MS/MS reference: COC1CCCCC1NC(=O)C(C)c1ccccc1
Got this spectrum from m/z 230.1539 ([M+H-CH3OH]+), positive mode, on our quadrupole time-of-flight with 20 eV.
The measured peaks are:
major, above 30% of base peak at m/z 98.097 [C6H12N+], 105.071 [C8H9+], 150.092 [C9H12NO+], 230.155 [C15H20NO+].
moderate, 5-30% at m/z 81.070 [C6H9+].
minor, below 5% at m/z 79.056 [C6H7+].
CCS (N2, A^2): 152.2
